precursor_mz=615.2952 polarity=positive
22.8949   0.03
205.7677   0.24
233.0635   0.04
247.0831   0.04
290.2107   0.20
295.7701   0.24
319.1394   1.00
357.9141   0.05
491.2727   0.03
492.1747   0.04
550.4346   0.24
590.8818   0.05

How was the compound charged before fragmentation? [2M+Na]+. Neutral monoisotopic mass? 296.1525. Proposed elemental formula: C18H20N2O2. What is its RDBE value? 10. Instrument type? Bruker timsTOF Pro 2. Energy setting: 60 eV. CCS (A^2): 232.1.
